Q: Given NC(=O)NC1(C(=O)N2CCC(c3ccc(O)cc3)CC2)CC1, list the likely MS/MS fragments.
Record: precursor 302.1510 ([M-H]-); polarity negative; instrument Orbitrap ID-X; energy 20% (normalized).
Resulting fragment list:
strong (>30%): 41.998 [CNO-] 125.035 [C5H5N2O2-] 285.124 [C16H17N2O3-] 302.149 [C16H20N3O3-]
medium (5-30%): 259.145 [C15H19N2O2-]
